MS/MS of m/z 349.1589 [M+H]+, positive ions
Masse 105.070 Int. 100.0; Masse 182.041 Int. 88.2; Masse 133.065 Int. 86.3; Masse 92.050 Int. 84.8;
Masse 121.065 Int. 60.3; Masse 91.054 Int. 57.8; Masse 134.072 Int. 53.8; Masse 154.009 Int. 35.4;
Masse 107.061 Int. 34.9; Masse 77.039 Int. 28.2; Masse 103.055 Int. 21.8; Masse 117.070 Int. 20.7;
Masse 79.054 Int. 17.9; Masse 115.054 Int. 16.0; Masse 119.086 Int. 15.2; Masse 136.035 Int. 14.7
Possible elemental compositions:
C18H24N2O3S (+2.5 ppm), C15H23ClF2N4O (-3.5 ppm), C11H18F6N6 (+5.5 ppm); 67 CHNOPSFCl formulas within 10 ppm
Top-ranked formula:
C18H24N2O3S
Product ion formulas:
182.041 C9H10O2S+; 121.065 C8H9O+; 105.070 C8H9+; 92.050 C6H6N+; 91.054 C7H7+
What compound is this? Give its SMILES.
CCOc1ccc(C(C)(C)C)cc1S(=O)(=O)NCc1ccccn1
Exam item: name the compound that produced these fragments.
5-tert-butyl-2-ethoxy-N-[(pyridin-2-yl)methyl]benzene-1-sulfonamide
MS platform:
Bruker timsTOF Pro 2
Collision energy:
60 eV
CCS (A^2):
188.7
